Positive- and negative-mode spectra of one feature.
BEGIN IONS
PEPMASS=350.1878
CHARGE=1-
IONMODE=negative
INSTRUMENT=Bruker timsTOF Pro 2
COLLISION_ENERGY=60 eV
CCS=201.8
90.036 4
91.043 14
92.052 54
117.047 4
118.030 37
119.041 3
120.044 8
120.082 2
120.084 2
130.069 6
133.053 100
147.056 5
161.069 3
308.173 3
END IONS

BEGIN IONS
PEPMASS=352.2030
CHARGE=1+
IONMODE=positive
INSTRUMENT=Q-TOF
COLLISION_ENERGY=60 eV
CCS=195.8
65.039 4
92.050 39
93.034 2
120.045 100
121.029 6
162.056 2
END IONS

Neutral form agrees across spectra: 351.1951 from 350.1878 as [M-H]-; 351.1957 from 352.2030 as [M+H]+.
1. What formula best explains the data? C21H25N3O2
2. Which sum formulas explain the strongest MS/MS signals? from the [M+H]+ precursor, 120.045 C7H6NO+, 92.050 C6H6N+
3. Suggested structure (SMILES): CC(=O)Nc1ccc(C(=O)N2CCN(c3cccc(C)c3C)CC2)cc1
